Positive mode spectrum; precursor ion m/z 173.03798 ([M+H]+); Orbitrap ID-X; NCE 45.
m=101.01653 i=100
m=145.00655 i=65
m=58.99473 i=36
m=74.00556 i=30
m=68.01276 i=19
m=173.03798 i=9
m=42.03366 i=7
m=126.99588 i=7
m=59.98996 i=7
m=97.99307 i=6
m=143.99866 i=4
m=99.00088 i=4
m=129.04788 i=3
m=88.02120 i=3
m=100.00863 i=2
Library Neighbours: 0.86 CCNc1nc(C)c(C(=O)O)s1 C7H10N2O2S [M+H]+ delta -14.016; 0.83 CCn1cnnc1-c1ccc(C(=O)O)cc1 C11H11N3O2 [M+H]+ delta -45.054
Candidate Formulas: C6H8N2O2S (+0.3 ppm), C4H2F2N6 (-1.1 ppm), C5H10ClFO3 (+2.6 ppm), C4H10FO4P (+3.7 ppm)
Formula: C6H8N2O2S
Fragments: 145.00655 C4H5N2O2S+; 126.99588 C4H3N2OS+; 101.01653 C3H5N2S+; 97.99307 C3H2N2S+; 42.03366 C2H4N+
Neutral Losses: C2H4 (ethylene) to 145.00655
Rdbe: 4
Groups: carboxylic acid, thiazole
Name: 2-(ethylamino)-1,3-thiazole-5-carboxylic acid
Smiles: CCNc1ncc(C(=O)O)s1
